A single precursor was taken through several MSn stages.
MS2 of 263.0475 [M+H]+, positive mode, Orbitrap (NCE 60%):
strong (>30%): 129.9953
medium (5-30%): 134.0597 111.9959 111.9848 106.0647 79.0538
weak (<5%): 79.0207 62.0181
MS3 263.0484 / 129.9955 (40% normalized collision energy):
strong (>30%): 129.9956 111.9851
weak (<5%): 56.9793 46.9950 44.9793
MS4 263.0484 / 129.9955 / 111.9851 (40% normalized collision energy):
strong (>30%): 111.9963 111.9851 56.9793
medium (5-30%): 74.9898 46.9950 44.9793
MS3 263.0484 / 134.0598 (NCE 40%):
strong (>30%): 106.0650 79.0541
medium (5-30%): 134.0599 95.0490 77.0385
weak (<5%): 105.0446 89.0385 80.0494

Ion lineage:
C12H11N2O3S+, minus C4H3NO2S gives C8H8NO+
Formula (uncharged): C12H10N2O3S. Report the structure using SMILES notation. Cc1cc(NC(=O)c2cscn2)ccc1C(=O)O.
